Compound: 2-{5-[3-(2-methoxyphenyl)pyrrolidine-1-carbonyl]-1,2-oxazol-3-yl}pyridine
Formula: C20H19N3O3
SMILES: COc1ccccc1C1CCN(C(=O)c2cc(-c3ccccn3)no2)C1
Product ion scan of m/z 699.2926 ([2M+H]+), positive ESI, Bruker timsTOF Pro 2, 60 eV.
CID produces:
over 30%: m/z 161.097 173.035 350.151
5 to 30%: m/z 91.054 119.049 121.065 145.040 202.061 204.102 242.093
up to 5%: m/z 105.046 107.049 146.073 176.107 178.124 190.061
